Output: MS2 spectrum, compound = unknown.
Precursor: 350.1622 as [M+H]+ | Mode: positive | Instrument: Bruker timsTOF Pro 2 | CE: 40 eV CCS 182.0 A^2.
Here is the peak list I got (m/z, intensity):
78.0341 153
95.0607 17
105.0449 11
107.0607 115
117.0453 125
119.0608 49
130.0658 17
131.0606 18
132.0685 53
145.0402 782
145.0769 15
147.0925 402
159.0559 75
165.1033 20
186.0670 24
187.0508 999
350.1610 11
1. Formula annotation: C19H19N5O2
2. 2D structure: Cc1onc(-c2ccccn2)c1C(=O)NC1CCN(c2ccccn2)C1
